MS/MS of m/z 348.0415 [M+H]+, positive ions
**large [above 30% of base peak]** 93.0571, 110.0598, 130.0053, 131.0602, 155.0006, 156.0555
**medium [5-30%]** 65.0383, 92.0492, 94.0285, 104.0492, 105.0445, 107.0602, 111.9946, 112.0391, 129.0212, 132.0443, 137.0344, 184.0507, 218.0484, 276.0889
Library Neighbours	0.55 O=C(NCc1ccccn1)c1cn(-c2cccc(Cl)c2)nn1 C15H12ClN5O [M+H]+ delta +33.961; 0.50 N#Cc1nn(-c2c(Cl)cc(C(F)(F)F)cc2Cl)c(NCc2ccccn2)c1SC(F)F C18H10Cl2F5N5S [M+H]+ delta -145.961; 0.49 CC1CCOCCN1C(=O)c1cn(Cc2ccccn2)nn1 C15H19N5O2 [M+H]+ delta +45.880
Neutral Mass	347.0341
Formula	C15H11Cl2N5O
Precursor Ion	C15H12Cl2N5O+
Fragments	184.0507 C10H6N3O+, 93.0571 C6H7N+, 92.0492 C6H6N+
Groups	pyridine, aryl chloride
Smiles	O=c1c(Cl)c(NCc2ccccn2)cnn1-c1cccc(Cl)n1
Name	4-chloro-2-(6-chloro-2-pyridinyl)-5-[(2-pyridinylmethyl)amino]-3(2H)-pyridazinone
Instrument	Orbitrap ID-X
Collision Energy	NCE 60
